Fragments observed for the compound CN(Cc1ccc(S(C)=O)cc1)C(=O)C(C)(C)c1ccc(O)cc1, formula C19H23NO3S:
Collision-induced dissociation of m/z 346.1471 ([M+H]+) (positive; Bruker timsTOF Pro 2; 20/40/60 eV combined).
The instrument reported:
strong (> 30 %): 107.049,346.147,138.014,135.081,153.037
medium (5–30 %): 331.124,287.111,77.039
Ion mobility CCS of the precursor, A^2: 178.3
